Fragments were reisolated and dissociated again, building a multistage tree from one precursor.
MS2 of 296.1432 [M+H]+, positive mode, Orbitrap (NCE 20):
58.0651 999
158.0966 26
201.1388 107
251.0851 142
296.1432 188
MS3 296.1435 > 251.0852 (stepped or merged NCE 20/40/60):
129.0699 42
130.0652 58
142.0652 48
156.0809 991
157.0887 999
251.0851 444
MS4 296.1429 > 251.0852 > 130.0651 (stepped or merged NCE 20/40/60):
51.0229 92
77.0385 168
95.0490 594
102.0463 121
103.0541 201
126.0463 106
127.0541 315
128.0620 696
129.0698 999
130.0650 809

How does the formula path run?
C14H22N3O2S+ -(C2H7N)-> C12H15N2O2S+ -(C3H7NO2S)-> C9H8N+
FORMULA	C14H21N3O2S
SMILES	N(C)(C)CCc1c[nH]c2ccc(CS(=O)(=O)NC)cc12
NAME	sumatriptan
